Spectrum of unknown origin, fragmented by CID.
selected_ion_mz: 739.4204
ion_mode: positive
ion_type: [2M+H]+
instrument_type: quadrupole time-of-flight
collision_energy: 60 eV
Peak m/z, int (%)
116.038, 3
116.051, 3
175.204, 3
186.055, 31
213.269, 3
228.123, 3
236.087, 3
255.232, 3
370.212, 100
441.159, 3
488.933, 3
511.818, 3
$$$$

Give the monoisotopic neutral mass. 369.2052. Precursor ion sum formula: C42H55N6O6+. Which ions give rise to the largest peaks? 370.212 C21H28N3O3+, 186.055 C11H8NO2+, 116.051 C8H6N+. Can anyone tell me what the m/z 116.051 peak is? C8H6N+. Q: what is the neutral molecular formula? C21H27N3O3. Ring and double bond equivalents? 10. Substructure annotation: amide, methoxy, tertiary amine, benzene ring, pyridine, piperidine. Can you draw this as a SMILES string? COc1cnc2ccccc2c1C(=O)N1CCC(N2CCCOCC2)CC1.
